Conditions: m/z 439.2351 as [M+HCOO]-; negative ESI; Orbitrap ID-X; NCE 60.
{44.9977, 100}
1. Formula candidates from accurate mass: C23H30N4O2 (+0.1 ppm), C19H35FO7 (+0.5 ppm), C16H30N10S (-1.7 ppm), C17H36Cl2N6 (-2.4 ppm), C18H30F4N4O (+3.4 ppm); 23 CHNOPSFCl formulas within 5 ppm
2. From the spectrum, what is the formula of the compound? C23H30N4O2
3. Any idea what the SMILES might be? Cc1cc(C)c(CNC(=O)N2CCN(C(C(N)=O)c3ccccc3)CC2)c(C)c1
